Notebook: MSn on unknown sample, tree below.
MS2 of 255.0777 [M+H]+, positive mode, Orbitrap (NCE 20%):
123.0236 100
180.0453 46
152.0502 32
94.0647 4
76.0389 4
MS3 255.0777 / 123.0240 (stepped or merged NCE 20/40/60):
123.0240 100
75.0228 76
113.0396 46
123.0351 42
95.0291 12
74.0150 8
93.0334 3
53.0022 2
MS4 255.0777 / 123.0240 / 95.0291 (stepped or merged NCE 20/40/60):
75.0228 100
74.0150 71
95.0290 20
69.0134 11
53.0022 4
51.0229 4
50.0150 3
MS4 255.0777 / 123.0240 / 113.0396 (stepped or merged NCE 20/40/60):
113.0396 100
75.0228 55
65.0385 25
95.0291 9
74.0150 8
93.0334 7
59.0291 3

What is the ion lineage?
C11H12FN2O4+, minus C4H8N2O3 gives C7H4FO+, minus CO gives C6H4F+
Give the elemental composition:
C11H11FN2O4
Suggested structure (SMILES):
O=C(O)CNC(=O)CNC(=O)c1ccc(F)cc1
